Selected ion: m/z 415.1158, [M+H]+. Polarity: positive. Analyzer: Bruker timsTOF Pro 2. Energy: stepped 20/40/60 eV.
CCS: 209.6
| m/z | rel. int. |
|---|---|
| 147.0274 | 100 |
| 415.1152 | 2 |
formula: C21H22N2O3S2
precursor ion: C21H23N2O3S2+
fragments: 147.0274 C9H7S+
groups: amide, sulfone, tertiary amine, benzene ring, piperazine, thiophene
smiles: O=C(c1ccc(S(C)(=O)=O)cc1)N1CCN(Cc2csc3ccccc23)CC1
